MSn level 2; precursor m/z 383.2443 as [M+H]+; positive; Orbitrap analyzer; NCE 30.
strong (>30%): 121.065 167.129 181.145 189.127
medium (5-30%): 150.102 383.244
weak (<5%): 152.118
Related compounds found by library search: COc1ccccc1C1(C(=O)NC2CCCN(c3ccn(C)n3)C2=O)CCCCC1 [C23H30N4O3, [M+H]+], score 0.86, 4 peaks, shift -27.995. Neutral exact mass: 382.2369. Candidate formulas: C22H30N4O2 (+0.4 ppm), C18H35FO7 (+0.9 ppm), C19H31FN4O3 (-2.6 ppm), C15H27FN10O (+4.4 ppm), C18H38O6S (-4.9 ppm); 22 CHNOPSFCl formulas within 5 ppm. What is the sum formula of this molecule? C22H30N4O2. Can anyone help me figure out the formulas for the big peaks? 189.127 C13H17O+; 167.129 C8H15N4+; 121.065 C8H9O+. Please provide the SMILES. COc1ccccc1C1(C(=O)NCc2nnc3n2CCCCC3)CCCCC1.
